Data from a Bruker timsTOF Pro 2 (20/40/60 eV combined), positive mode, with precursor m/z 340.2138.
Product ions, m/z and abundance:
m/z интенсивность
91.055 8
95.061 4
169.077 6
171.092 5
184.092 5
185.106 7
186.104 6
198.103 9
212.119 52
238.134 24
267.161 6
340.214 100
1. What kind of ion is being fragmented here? [M+H]+
2. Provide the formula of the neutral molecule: C19H25N5O
3. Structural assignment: CCNC(=O)CN1CCN(c2ccnc(Cc3ccccc3)n2)CC1
